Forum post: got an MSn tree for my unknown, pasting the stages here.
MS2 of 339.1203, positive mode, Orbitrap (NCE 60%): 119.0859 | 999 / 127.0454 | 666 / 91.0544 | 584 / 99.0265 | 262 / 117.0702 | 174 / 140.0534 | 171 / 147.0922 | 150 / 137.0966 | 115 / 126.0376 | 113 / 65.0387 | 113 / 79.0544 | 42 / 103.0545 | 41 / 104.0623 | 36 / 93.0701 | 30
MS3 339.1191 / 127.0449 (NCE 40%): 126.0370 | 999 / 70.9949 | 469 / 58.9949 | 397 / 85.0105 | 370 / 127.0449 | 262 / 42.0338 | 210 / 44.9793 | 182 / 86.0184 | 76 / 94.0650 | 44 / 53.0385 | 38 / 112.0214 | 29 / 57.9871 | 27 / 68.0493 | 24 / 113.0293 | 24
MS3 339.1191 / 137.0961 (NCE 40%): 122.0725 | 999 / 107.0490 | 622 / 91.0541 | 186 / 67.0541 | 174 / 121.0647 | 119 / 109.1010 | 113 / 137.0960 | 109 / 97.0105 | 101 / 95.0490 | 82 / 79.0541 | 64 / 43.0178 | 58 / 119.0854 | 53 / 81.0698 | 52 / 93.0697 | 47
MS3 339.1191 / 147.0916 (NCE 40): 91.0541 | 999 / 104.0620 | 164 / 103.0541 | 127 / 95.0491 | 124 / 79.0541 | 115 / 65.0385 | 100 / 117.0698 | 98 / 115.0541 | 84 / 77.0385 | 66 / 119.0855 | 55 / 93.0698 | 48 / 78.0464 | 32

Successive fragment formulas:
C16H23N2O2S2+, minus C10H14NO2S gives C6H9NS+
1. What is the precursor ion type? [M+H]+
2. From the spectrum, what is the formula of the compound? C16H22N2O2S2
3. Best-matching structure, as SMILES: c1c(C)c(C)cc(C)c1S(=O)(=O)NCCc1sc(C)nc1C
